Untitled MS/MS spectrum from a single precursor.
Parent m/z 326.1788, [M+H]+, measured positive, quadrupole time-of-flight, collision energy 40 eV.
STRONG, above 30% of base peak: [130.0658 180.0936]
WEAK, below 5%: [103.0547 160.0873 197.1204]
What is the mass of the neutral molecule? 325.1703. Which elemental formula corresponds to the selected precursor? C18H21FN5+. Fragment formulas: 197.1204 C9H14FN4+; 180.0936 C9H11FN3+; 160.0873 C9H10N3+; 130.0658 C9H8N+. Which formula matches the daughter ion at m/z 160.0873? C9H10N3+. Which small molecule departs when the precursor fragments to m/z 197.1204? C9H7N. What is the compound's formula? C18H20FN5. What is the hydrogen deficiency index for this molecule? 11. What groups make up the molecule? secondary amine, benzene ring, indole, pyrrolidine. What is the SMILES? FC1CC(CNCc2cccc3[nH]ccc23)N(c2cccnn2)C1.
